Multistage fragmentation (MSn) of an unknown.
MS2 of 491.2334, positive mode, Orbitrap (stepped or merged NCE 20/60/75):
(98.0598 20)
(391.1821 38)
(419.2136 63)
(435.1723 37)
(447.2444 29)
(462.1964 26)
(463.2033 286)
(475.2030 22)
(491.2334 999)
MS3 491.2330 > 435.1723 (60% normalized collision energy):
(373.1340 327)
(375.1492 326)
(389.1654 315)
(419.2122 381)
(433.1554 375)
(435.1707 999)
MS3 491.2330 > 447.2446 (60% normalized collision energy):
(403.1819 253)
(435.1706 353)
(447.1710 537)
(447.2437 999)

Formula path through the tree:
C32H31N2O3+ -(C4H8)-> C28H23N2O3+
C32H31N2O3+ -(CO2)-> C31H31N2O+
Q: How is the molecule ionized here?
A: [M]+
Q: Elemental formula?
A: C32H31N2O3+
Q: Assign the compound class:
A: 1-benzopyrans
Q: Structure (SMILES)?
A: [N+]12=c3c(cc4c(c3CCC1)Oc1c(cc3c5c1CCCN5CCC3)C=4c1ccccc1C(=O)O)CCC2
